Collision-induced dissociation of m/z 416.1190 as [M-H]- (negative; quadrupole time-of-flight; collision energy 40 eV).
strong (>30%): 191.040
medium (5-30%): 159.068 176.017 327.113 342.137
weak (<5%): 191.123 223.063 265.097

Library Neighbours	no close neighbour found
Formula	C22H19N5O2S
Precursor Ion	C22H18N5O2S-
Fragments	191.040 C8H7N4S-, 159.068 C8H7N4-
Name	2-{[4-methyl-5-(pyridin-4-yl)-4H-1,2,4-triazol-3-yl]sulfanyl}-N-(4-phenoxyphenyl)acetamide
Smiles	Cn1c(SCC(=O)Nc2ccc(Oc3ccccc3)cc2)nnc1-c1ccncc1
